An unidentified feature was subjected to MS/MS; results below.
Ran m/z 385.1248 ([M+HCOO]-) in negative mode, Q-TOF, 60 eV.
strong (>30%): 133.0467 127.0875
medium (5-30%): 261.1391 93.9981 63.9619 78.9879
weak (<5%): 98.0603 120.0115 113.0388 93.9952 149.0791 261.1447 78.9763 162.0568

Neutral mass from [M+HCOO]-: 385.1248 - 44.9982 = 340.1266 Da.
Mass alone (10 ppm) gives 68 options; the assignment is C16H21FN2O3S, error +2.7 ppm, RDBE 7.
Top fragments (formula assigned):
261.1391 C15H18FN2O-, loss of C2H4O4S
133.0467 C9H6F-, loss of C8H16N2O5S
127.0875 C6H11N2O-, loss of C11H11FO4S
120.0115 C3H6NO2S-, loss of C14H16FNO3
98.0603 C5H8NO-, loss of C12H14FNO4S
93.9981 CH4NO2S-, loss of C16H18FNO3
78.9879 CH3O2S-, loss of C16H19FN2O3
63.9619 O2S-, loss of C17H22FN2O3
Formula C16H21FN2O3S - structure CS(=O)(=O)N1CCCC(C(=O)NC2CCc3cc(F)ccc32)C1.
